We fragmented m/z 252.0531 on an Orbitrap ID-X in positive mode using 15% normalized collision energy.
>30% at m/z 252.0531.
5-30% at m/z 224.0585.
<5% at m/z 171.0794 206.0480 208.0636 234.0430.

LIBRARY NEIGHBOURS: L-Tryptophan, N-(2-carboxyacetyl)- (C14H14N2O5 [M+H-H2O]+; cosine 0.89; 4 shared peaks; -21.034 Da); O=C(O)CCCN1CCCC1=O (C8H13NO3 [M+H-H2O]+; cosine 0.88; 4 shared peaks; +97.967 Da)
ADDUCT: [M+H]+
FORMULA: C11H10ClN3O2
FRAGMENTS: 224.0585 C10H11ClN3O+; 208.0636 C10H11ClN3+
SMILES: Cc1cc(C)n(-c2ccc(Cl)c(C(=O)O)n2)n1
